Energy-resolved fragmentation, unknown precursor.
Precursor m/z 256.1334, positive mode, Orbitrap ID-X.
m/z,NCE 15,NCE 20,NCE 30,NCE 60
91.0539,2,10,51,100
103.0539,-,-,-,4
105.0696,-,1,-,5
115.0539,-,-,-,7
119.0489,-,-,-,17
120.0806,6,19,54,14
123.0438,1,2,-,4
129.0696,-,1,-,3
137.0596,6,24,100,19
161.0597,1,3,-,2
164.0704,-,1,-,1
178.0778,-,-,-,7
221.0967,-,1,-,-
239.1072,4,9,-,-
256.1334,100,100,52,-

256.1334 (C16H18NO2+) is most intense at low collision energy but is overtaken by 91.0539 (C7H7+) at high collision energy.
{"adduct": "[M+H]+", "fragments": "137.0596 C8H9O2+, 120.0806 C8H10N+, 119.0489 C8H7O+, 91.0539 C7H7+", "formula": "C16H17NO2", "class": "Benzazepines", "smiles": "Oc1cc2c(cc1O)C(c1ccccc1)CNCC2"}
